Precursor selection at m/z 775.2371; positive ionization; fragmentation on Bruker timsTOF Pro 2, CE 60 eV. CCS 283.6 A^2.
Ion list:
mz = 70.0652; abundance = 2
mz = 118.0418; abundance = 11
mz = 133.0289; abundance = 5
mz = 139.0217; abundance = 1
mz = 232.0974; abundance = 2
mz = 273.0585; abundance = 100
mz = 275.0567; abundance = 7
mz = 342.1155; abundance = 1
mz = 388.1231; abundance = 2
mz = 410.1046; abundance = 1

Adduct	[2M+H]+
Formula	C20H21NO5S
Fragments	273.0585 C15H13O3S+, 118.0418 C8H6O+
Diagnostic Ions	70.0652 = pyrrolinium (proline/pyrrolidine immonium)
Smiles	c1cc(C)ccc1S(=O)(=O)Cc1ccc(C(=O)N2CCCC2C(=O)O)cc1
Name	(2R)-1-{4-[(4-methylbenzenesulfonyl)methyl]benzoyl}pyrrolidine-2-carboxylic acid
